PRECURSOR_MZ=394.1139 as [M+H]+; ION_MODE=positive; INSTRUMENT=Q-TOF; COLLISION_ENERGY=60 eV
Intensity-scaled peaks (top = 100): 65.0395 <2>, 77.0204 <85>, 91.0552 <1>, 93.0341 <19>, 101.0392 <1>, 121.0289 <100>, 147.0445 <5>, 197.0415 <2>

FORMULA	C19H18ClF2N3O2
SMILES	O=C(c1ccc(OC2CC2(F)F)cc1)N1CCC(c2ncc(Cl)cn2)CC1
